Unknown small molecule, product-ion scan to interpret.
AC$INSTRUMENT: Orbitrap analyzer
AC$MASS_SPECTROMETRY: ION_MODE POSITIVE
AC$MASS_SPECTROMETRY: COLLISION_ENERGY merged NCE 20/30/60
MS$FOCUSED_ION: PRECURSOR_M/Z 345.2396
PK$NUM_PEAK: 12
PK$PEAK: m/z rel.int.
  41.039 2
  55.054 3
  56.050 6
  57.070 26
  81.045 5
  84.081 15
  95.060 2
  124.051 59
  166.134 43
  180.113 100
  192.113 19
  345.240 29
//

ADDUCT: [M+H]+
FORMULA: C18H28N6O
SMILES: Cc1c(NC(=O)N2CCC(c3ccnn3C)CC2)cnn1CC(C)C
